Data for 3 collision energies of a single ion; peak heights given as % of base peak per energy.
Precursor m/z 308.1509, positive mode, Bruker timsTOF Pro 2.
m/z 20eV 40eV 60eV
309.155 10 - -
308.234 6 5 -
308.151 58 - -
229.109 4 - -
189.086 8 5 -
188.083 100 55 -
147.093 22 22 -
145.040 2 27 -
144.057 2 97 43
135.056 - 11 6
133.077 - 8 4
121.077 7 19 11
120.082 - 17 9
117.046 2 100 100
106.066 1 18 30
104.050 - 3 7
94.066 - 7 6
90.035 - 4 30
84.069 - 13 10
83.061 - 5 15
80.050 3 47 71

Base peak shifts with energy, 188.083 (C10H10N3O+) first, then 117.046 (C7H5N2+) at the top of the ramp.
Adduct: [M+H]+
Formula: C17H17N5O
Smiles: N1(C(=O)c2ccc(C#N)c(C)n2)CCNC(c2ccncc2)C1
Name: 2-methyl-6-[3-(pyridin-4-yl)piperazine-1-carbonyl]pyridine-3-carbonitrile
